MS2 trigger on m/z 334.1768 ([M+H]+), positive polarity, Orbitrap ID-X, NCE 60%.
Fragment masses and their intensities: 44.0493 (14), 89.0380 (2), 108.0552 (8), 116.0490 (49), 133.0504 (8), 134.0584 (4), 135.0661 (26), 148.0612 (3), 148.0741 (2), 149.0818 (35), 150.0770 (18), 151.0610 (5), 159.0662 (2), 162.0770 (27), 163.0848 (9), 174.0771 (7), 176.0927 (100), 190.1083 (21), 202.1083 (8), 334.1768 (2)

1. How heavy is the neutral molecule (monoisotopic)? 333.1702
2. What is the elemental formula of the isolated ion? C18H20N7+
3. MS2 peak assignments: 190.1083 C9H12N5+; 176.0927 C8H10N5+; 162.0770 C7H8N5+; 135.0661 C6H7N4+; 116.0490 C8H6N+
4. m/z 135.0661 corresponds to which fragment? C6H7N4+
5. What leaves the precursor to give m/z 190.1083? C9H8N2
6. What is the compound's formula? C18H19N7
7. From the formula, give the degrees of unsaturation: 13
8. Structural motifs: tertiary amine; nitrile; benzene ring; piperazine; imidazole; pyrimidine
9. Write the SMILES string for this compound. Cn1cnc2ncnc(N3CCN(Cc4ccc(C#N)cc4)CC3)c21
